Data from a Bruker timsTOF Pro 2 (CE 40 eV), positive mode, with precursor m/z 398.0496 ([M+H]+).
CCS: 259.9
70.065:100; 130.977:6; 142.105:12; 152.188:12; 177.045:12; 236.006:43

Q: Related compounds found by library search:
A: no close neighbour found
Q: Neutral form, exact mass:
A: 397.0426
Q: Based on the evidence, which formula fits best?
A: C19H16BrN3O2
Q: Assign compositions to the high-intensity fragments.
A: 236.006 C11H11BrN+; 177.045 C12H5N2+
Q: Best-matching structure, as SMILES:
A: Cn1c(C(=O)Nc2ccccc2C(N)=O)ccc1-c1ccccc1Br
